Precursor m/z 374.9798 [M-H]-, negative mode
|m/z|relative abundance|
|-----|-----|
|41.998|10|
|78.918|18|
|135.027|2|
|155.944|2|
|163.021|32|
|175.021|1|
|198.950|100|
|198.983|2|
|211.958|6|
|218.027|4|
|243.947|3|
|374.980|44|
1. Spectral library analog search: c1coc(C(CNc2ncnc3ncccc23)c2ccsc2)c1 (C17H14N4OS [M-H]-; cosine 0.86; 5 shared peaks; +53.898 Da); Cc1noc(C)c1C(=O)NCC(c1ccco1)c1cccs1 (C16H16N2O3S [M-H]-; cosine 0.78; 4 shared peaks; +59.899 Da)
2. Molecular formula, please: C16H13BrN2O2S
3. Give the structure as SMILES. c1ncc(Br)cc1C(=O)NCC(c1ccsc1)c1ccco1
4. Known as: 5-bromo-N-[2-(furan-2-yl)-2-(thiophen-3-yl)ethyl]pyridine-3-carboxamide
5. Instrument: Orbitrap ID-X
6. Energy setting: NCE 20%
